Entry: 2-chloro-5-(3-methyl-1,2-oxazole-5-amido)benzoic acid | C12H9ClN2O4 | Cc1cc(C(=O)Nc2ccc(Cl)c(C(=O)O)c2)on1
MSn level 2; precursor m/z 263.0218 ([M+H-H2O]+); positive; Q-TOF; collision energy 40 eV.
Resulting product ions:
strong (>30%): 82.0287 123.9955 179.9864
medium (5-30%): 99.0006 102.0340 110.0237 123.0014 138.0108 151.9902
weak (<5%): 103.0421 110.9999 135.9958 143.0608 144.0672 166.0058
Collision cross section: 156.0
